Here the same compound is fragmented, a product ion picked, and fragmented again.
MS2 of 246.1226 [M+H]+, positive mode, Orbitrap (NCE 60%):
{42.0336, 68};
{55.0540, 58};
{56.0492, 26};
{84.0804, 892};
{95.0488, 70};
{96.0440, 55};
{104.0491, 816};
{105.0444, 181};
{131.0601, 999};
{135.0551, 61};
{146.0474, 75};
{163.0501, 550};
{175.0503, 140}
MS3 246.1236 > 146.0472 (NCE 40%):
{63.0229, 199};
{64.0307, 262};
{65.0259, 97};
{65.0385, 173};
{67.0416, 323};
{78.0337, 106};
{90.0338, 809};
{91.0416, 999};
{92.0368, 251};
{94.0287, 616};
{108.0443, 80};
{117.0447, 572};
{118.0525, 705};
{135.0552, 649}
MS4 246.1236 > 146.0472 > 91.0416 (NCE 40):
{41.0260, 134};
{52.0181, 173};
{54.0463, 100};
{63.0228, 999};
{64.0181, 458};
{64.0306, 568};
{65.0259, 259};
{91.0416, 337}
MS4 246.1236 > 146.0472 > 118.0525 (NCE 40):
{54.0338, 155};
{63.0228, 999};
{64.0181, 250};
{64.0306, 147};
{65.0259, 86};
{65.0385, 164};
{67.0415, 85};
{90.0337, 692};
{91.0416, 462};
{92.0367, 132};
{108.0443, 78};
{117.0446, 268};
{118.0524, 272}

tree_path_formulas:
C13H16N3O2+ -(C5H10NO)-> C8H6N2O+ -(C2HNO)-> C6H5N+
C13H16N3O2+ -(C5H10NO)-> C8H6N2O+ -(CO)-> C7H6N2+
{"formula": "C13H15N3O2", "smiles": "O=C(O)c1cccn2cc(CN3CCCC3)nc12", "name": "2-(pyrrolidin-1-ylmethyl)imidazo[1,2-a]pyridine-8-carboxylic acid"}
